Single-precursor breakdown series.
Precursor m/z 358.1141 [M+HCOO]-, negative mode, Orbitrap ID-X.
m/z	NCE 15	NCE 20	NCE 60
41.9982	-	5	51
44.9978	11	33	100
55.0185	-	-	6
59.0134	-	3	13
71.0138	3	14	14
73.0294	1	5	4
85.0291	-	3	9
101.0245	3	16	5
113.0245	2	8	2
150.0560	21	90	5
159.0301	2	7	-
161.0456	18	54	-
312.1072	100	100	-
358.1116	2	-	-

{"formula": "C14H19NO7", "name": "(2R)-2-phenyl-2-[(2S,3R,4S,5S,6R)-3,4,5-trihydroxy-6-(hydroxymethyl)oxan-2-yl]oxyacetamide", "smiles": "C(O)C1OC(OC(C(N)=O)c2ccccc2)C(O)C(O)C1O"}
